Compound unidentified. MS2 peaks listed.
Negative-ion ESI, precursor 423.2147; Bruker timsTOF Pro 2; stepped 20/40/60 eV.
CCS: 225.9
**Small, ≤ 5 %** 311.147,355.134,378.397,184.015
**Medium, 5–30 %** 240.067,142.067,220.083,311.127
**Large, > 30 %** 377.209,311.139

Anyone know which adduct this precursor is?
[M+HCOO]-
What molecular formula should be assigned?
C21H26N6O
Which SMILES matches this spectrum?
CC(NC(=O)N1CCC(c2ccnn2C)CC1)c1ccc(-n2cccn2)cc1
